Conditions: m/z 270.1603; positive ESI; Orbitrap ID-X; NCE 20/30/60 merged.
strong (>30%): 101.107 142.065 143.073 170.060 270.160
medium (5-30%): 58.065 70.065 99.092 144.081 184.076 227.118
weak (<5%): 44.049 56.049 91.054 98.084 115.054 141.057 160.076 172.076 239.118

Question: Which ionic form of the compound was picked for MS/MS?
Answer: [M+H]+
Question: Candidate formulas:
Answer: C8H21ClFN7 (-0.3 ppm), C16H19N3O (+0.8 ppm), C8H23N5O3S (+3.2 ppm); 4 CHNOPSFCl formulas within 5 ppm
Question: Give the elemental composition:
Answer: C16H19N3O
Question: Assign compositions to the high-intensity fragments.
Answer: 170.060 C11H8NO+, 142.065 C10H8N+, 101.107 C5H13N2+
Question: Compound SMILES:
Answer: CN1CCN(C(=O)Cc2cccc3ncccc23)CC1
